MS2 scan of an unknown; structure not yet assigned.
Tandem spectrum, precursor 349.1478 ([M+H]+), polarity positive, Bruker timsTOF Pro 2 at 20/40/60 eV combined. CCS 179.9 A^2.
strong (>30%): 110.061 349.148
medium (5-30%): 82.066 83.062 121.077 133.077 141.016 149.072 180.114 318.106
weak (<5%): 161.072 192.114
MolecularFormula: C17H18F2N4O2. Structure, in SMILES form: CN1C(=O)CC(CNC(=O)c2cccc(F)c2F)C1c1nccn1C. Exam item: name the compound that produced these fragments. 2,3-difluoro-N-{[(2R,3S)-1-methyl-2-(1-methyl-1H-imidazol-2-yl)-5-oxopyrrolidin-3-yl]methyl}benzamide.
